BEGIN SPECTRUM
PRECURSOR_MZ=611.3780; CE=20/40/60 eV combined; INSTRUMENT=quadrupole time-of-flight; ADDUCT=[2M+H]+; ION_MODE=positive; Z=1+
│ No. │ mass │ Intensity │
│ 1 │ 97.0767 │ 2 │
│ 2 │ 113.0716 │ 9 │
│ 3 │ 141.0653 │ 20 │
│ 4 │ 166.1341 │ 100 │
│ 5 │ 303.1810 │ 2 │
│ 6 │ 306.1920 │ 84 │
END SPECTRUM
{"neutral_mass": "305.1852", "precursor_ion": "C30H47N10O4+", "fragments": "306.1920 C15H24N5O2+, 166.1341 C9H16N3+, 141.0653 C6H9N2O2+, 113.0716 C5H9N2O+", "formula": "C15H23N5O2", "rdbe": "7", "groups": "amide; urea; piperidine; pyrazole", "name": "1-{2-[3-(3-methyl-1H-pyrazol-5-yl)piperidin-1-yl]-2-oxoethyl}-1,3-diazinan-2-one", "smiles": "Cc1cc(C2CCCN(C(=O)CN3CCCNC3=O)C2)[nH]n1"}
